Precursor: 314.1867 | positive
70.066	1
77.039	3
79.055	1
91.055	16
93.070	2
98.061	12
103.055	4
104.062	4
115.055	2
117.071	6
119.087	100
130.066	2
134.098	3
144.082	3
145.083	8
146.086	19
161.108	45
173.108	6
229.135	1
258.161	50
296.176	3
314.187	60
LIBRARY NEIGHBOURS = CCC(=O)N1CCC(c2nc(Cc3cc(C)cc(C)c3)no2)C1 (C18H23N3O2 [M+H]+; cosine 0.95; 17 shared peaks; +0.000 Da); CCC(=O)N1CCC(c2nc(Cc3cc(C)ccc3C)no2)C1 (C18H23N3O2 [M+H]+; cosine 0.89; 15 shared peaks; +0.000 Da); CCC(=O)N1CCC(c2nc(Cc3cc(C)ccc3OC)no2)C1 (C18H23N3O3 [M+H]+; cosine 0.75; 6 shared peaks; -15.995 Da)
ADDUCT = [M+H-H2O]+
NEUTRAL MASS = 331.1896
FORMULA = C18H25N3O3
GROUPS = carboxylic acid; amide; secondary amine; tertiary amine; benzene ring
SMILES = CCN(CC(=O)O)C1CC(NC(=O)C2Cc3ccccc3CN2)C1
INSTRUMENT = Bruker timsTOF Pro 2
COLLISION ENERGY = 20/40/60 eV combined
CCS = 167.7
